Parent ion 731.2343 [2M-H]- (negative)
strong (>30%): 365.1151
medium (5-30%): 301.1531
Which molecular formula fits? C15H21F3N2O3S. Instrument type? Bruker timsTOF Pro 2. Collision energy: 60 eV. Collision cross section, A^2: 253.5.
